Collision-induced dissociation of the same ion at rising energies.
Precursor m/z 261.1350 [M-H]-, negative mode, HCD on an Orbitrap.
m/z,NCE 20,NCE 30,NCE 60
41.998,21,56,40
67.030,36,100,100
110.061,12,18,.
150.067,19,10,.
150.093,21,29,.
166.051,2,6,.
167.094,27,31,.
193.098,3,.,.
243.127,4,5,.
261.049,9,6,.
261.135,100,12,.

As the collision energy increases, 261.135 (C13H17N4O2-) gives way to 67.030 (C3H3N2-) as the dominant ion.
Formula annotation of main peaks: 167.094 C7H11N4O-, 150.093 C9H12NO-, 150.067 C7H8N3O-, 110.061 C6H8NO-, 67.030 C3H3N2-, 41.998 CNO-. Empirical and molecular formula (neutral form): C13H18N4O2. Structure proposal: CC(Cn1cccn1)(NC(=O)C1CC=CC1)C(N)=O. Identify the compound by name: 2-[(cyclopent-3-en-1-yl)formamido]-2-methyl-3-(1H-pyrazol-1-yl)propanamide.
